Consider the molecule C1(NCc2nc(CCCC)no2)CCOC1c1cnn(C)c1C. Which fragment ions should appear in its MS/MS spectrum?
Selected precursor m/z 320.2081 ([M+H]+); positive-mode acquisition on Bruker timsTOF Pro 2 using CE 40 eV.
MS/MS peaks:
strong (>30%): 109.0769 [C6H9N2+] 147.0924 [C9H11N2+]
medium (5-30%): 97.0771 [C5H9N2+] 98.0605 [C5H8NO+] 99.0929 [C5H11N2+] 123.0927 [C7H11N2+] 133.0768 [C8H9N2+] 135.0925 [C8H11N2+] 137.0717 [C7H9N2O+] 137.1084 [C8H13N2+] 148.0908 149.1026 150.1028 [C8H12N3+] 151.1112 161.0949 162.1027 [C9H12N3+] 164.1189 [C9H14N3+] 165.1030 [C9H13N2O+] 174.1033 [C10H12N3+] 176.1192 [C10H14N3+]
